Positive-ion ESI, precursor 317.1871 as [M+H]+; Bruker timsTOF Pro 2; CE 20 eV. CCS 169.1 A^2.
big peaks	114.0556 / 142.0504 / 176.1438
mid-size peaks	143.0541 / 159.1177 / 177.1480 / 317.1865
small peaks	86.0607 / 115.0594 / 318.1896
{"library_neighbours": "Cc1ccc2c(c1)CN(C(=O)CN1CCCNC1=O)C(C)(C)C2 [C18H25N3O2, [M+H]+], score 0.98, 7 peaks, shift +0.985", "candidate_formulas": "C11H24N8OS (+1.4 ppm), C16H29O4P (-1.7 ppm), C18H24N2O3 (+3.6 ppm); 25 CHNOPSFCl formulas within 10 ppm", "formula": "C18H24N2O3", "fragments": "176.1438 C12H18N+; 159.1177 C12H15+; 142.0504 C6H8NO3+; 114.0556 C5H8NO2+; 86.0607 C4H8NO+", "smiles": "Cc1ccc(C)c(C2CCCN2C(=O)CN2CCOCC2=O)c1"}
